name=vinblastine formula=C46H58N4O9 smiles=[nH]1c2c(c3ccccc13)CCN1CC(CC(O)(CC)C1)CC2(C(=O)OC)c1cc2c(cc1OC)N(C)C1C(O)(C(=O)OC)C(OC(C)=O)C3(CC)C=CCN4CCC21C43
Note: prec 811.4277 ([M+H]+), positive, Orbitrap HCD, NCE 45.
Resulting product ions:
       m/e  abundance      label
--------------------------------
   110.096        200    C7H12N+
   122.096        201    C8H12N+
   124.112        263    C8H14N+
   140.107        172
   144.080        429   C10H10N+
   224.128       1000 C12H18NO3+
   225.139        570  C15H17N2+
   353.186        294 C21H25N2O3+
